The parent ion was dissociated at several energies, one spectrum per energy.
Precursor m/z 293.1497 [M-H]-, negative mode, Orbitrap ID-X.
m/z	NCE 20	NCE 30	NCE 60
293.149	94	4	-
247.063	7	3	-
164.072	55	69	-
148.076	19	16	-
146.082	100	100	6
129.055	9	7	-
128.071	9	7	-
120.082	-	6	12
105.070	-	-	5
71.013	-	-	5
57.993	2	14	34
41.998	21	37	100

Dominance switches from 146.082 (C6H12NO3-) to 41.998 (CNO-) across the collision energy range.
Write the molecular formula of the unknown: C15H22N2O4. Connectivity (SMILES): C(CCCONC(=O)c1cc(C)cc(C)c1)CC(=O)NO.
